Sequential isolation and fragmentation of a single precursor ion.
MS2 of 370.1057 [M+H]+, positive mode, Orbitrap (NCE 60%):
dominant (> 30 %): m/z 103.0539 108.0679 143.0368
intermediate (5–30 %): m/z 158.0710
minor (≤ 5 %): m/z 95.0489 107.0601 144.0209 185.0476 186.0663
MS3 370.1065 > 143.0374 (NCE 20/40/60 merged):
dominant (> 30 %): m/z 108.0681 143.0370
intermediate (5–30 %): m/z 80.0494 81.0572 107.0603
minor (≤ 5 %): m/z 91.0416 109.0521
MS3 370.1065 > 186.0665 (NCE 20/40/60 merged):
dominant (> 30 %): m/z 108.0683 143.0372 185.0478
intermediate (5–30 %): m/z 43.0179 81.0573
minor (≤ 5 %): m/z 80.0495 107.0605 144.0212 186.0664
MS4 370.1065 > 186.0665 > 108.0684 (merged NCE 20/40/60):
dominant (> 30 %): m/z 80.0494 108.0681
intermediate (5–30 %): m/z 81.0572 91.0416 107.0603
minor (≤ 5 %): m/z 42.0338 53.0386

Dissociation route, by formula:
C18H17ClN5O2+ -(C12H9N3O2)-> C6H8ClN2+
C18H17ClN5O2+ -(C8H9ClN2O)-> C10H8N3O+
Based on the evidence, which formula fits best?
C18H16ClN5O2
Please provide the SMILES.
CC(=O)Nc1cc(NC(=O)Cc2cnn(-c3ccccc3)n2)ccc1Cl
